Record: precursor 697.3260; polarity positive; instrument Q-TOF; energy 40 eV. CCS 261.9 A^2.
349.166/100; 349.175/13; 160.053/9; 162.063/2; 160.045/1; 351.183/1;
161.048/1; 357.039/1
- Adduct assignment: [2M+H]+
- Neutral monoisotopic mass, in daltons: 348.1586
- Molecular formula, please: C20H20N4O2
- Major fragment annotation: 349.166 C20H21N4O2+; 160.053 C8H6N3O+
- Report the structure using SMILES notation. Cc1[nH]nc2ncc(C(=O)N3CCC4(CCc5ccccc5O4)C3)cc12
